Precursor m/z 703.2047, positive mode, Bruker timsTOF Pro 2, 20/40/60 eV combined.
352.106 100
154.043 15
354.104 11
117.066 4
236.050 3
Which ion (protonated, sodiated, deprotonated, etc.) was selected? [2M+H]+
Which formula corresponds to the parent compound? C16H18ClN3O4
Assign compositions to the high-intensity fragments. 352.106 C16H19ClN3O4+; 154.043 C8H9ClN+; 117.066 C4H9N2O2+
Which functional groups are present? amide, lactam, carbamate, benzene ring, aryl chloride
Putative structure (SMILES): CN1C(=O)CC(C(=O)NCC2COC(=O)N2)C1c1cccc(Cl)c1
